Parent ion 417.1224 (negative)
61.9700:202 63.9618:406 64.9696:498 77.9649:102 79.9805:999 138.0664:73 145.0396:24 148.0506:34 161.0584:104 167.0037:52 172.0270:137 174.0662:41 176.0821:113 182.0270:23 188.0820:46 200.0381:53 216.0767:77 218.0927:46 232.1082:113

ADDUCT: [M-H]-
NEUTRAL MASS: 418.1311
FORMULA: C19H22N4O5S
PRECURSOR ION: C19H21N4O5S-
GROUPS: amide; methoxy; sulfonamide; benzene ring; furan; pyrazole
SMILES: COc1ccccc1CNS(=O)(=O)c1cc(-c2[nH]ncc2C(=O)N(C)C)oc1C
NAME: 5-(4-{[(2-METHOXYPHENYL)METHYL]SULFAMOYL}-5-METHYLFURAN-2-YL)-N,N-DIMETHYL-1H-PYRAZOLE-4-CARBOXAMIDE
INSTRUMENT: Orbitrap ID-X
COLLISION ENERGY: NCE 60
